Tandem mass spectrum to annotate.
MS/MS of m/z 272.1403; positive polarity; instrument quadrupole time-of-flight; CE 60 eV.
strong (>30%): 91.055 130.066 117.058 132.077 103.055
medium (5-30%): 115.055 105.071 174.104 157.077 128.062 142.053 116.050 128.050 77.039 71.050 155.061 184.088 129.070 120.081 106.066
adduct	[M+H]+
fragments	174.104 C10H12N3+, 157.077 C10H9N2+, 91.055 C7H7+
formula	C15H17N3O2
rdbe	9
name	N-[3-(2-methylphenyl)-1H-pyrazol-5-yl]oxolane-2-carboxamide
smiles	[nH]1nc(-c2ccccc2C)cc1NC(=O)C1CCCO1
